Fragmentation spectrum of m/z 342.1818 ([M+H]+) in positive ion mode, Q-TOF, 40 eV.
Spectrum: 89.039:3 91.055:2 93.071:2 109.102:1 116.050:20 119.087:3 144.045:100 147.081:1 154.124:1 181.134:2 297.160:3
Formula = C19H23N3O3
Smiles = Cc1c(C#N)cccc1C(=O)N1CCC(C2CCC(C(N)=O)O2)CC1
